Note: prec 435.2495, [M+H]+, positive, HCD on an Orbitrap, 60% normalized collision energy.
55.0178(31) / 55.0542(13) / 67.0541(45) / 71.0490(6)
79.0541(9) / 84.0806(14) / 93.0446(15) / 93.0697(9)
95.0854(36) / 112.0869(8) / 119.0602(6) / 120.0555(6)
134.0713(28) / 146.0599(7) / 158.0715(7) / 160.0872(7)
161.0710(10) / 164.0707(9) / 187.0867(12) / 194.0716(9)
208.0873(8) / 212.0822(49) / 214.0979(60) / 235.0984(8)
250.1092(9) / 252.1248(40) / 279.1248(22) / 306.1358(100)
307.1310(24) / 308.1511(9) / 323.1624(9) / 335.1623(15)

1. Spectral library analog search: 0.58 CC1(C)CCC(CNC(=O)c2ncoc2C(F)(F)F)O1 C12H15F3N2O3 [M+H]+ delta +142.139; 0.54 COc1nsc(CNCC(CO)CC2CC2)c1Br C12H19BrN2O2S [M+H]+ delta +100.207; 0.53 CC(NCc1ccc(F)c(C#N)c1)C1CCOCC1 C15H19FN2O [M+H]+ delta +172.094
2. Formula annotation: C24H30N6O2
3. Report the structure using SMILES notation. C=CC(=O)Nc1cccc(Nc2cc(N3CCCCC3CCO)nc3c(CC)cnn23)c1
4. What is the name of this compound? CDK12-IN-E9
